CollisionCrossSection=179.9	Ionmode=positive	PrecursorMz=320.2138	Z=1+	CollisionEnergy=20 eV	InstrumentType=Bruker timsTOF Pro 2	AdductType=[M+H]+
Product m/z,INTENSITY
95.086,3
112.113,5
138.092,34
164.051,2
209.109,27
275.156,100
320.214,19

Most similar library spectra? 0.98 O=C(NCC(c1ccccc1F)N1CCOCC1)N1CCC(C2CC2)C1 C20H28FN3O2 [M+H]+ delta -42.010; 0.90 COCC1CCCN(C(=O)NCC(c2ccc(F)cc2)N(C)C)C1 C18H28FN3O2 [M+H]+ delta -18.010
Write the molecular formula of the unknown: C18H26FN3O
Identify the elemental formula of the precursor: C18H27FN3O+
Fragment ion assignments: 275.156 C16H20FN2O+, 209.109 C11H14FN2O+, 138.092 C8H12NO+, 112.113 C7H14N+
SMILES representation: CN(C)C(CNC(=O)N1CCCC12CCC2)c1ccc(F)cc1
